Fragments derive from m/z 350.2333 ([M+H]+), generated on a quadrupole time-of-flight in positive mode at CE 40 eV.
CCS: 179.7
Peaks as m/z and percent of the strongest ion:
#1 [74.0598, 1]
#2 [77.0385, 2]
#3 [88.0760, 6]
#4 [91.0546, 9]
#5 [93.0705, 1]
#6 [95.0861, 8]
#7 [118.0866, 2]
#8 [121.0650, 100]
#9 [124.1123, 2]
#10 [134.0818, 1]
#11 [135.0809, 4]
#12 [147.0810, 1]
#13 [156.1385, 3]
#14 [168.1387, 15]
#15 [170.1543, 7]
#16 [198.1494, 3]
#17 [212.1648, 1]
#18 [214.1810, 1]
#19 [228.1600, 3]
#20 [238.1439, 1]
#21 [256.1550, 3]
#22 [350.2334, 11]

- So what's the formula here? C20H31NO4
- Can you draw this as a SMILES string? COc1cccc(COCC(O)CN2CCOC3(CCCCC3)C2)c1
- Best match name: 1-[(3-methoxyphenyl)methoxy]-3-{1-oxa-4-azaspiro[5.5]undecan-4-yl}propan-2-ol
